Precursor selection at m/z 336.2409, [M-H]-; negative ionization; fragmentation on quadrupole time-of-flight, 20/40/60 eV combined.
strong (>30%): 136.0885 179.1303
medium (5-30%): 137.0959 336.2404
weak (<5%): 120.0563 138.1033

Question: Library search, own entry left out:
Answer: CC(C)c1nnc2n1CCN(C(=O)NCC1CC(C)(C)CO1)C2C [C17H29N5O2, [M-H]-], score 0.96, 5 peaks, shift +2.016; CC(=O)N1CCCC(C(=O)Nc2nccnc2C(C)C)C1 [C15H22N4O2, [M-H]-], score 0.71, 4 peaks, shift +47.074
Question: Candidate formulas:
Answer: C17H31N5O2 (+1.2 ppm), C14H32FN5O3 (-2.2 ppm), C16H36ClN3O2 (-4.2 ppm), C16H35NO6 (+5.2 ppm), C14H35N5O2S (-8.8 ppm); 10 CHNOPSFCl formulas within 10 ppm
Question: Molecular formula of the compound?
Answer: C17H31N5O2
Question: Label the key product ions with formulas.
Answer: 179.1303 C9H15N4-, 136.0885 C7H10N3-, 120.0563 C6H6N3-
Question: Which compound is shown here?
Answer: N-(2-ethyl-2-methoxybutyl)-8-methyl-3-(propan-2-yl)-5H,6H,7H,8H-[1,2,4]triazolo[4,3-a]pyrazine-7-carboxamide
Question: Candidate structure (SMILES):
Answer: CCC(CC)(CNC(=O)N1CCn2c(C(C)C)nnc2C1C)OC
